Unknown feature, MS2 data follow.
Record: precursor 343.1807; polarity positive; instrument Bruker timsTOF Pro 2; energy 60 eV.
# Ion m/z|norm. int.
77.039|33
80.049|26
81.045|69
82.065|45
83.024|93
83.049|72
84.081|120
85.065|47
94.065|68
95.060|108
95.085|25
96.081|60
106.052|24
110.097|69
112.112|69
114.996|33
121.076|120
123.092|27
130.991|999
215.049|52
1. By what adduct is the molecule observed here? [M+H]+
2. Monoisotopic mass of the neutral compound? 342.1726
3. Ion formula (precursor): C15H27N4O3S+
4. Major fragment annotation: 130.991 C3H3N2O2S+; 121.076 C7H9N2+; 112.112 C7H14N+; 110.097 C7H12N+; 95.060 C5H7N2+; 84.081 C5H10N+; 83.049 C5H7O+; 81.045 C4H5N2+
5. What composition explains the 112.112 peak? C7H14N+
6. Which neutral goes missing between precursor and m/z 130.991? C12H24N2O
7. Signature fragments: 84.081 = tetrahydropyridinium (piperidine type)
8. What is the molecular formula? C15H26N4O3S
9. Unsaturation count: 5
10. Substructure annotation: primary amine, sulfonamide, piperidine, pyrazole
11. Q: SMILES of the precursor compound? CC(N)C1CCCCN1S(=O)(=O)c1cnn(C2CCOCC2)c1
